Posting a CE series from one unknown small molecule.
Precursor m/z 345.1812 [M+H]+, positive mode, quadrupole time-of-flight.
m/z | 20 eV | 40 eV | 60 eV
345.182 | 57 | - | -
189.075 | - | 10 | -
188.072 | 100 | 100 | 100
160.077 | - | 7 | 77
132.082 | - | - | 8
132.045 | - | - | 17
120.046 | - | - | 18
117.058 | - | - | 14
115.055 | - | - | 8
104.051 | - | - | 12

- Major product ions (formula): 188.072 C11H10NO2+; 160.077 C10H10NO+; 132.045 C8H6NO+; 120.046 C7H6NO+; 117.058 C8H7N+; 104.051 C7H6N+
- Provide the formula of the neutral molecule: C19H24N2O4
- Identify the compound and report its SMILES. O=C(O)CCC1CCCN(C(=O)c2ccc(N3CCCC3=O)cc2)C1
